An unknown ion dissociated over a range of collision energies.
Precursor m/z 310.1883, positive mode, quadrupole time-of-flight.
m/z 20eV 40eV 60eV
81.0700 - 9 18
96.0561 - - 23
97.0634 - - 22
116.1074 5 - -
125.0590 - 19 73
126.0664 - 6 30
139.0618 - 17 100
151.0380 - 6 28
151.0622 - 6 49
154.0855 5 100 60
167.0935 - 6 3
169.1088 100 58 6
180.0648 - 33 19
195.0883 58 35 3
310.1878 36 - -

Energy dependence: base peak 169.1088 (C7H13N4O+) at low CE -> 139.0618 (C5H7N4O+) at high CE.
What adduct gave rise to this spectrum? [M+H]+
Annotated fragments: 195.0883 C8H11N4O2+; 169.1088 C7H13N4O+; 151.0622 C6H7N4O+; 139.0618 C5H7N4O+; 126.0664 C5H8N3O+; 125.0590 C7H9O2+; 97.0634 C6H9O+; 96.0561 C4H6N3+
Molecular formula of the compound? C14H23N5O3
Which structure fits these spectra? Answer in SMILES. COc1ncnc(N(C)C)c1NC(=O)NC1CCCCC1O
